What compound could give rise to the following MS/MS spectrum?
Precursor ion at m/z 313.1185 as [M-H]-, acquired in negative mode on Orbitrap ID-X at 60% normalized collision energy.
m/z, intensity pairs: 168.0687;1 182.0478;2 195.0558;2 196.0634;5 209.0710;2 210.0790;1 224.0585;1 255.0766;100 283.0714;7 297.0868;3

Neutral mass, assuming [M-H]-: 313.1185 + 1.0073 = 314.1258 Da.
At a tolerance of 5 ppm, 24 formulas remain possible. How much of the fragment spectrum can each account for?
C11H19N6O3P +0.5 ppm, 100%
C9H22N4O6S -0.7 ppm, 100%
C17H18N2O4 -2.8 ppm, 100%
Rather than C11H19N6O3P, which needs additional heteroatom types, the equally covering C17H18N2O4 is selected (-2.8 ppm, RDBE 10).
Going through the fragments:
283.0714 C15H11N2O4-, loss of C2H6
255.0766 C14H11N2O3-, loss of C3H6O
Fragment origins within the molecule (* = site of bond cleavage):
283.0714 *c1c(C(=O)OC)ncc2[nH]c3cc(OC)c(OC)cc3c12
Identified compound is DMCM; C17H18N2O4; CCc1c(C(=O)OC)ncc2[nH]c3cc(OC)c(OC)cc3c12
So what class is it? Organoheterocyclic compounds > Indoles and derivatives > Pyridoindoles
